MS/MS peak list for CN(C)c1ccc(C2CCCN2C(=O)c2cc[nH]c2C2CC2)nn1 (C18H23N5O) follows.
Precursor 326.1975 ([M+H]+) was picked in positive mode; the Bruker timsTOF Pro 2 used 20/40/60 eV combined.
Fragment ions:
strong (over 30%): 106.066 [C7H8N+], 176.119 [C10H14N3+], 193.145 [C10H17N4+] | medium (5 to 30%): 79.055, 124.088 [C6H10N3+], 134.061 [C8H8NO+], 164.119 [C9H14N3+], 326.198 [C18H24N5O+]
Ion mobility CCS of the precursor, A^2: 180.6
